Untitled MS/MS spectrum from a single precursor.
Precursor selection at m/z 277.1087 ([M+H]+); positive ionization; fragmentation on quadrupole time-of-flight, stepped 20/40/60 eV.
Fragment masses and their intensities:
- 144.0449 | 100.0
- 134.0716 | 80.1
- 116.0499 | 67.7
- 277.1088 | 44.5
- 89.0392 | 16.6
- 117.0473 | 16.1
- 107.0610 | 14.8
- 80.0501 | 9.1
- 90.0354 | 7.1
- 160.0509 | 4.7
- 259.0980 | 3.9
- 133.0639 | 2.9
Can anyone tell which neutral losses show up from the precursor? H2O (water) to 259.0980
From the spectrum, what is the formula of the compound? C16H12N4O
Enter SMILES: c1c[nH]c2c(C(=O)Nc3ccc4c[nH]nc4c3)cccc12
